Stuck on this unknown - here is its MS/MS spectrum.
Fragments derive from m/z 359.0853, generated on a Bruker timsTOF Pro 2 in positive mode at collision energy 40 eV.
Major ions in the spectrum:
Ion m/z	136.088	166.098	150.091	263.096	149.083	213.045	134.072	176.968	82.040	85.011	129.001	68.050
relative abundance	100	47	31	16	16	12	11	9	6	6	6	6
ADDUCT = [M+H]+
NEUTRAL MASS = 358.0769
PRECURSOR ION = C13H19N4O4S2+
FRAGMENTS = 166.098 C8H12N3O+, 149.083 C7H9N4+, 136.088 C7H10N3+
FORMULA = C13H18N4O4S2
RDBE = 7
GROUPS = methoxy, sulfonamide, thiophene
NAME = 3-methoxy-N-[2-(methoxymethyl)-5H,6H,7H,8H-[1,2,4]triazolo[1,5-a]pyridin-8-yl]thiophene-2-sulfonamide
SMILES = COCc1nc2n(n1)CCCC2NS(=O)(=O)c1sccc1OC
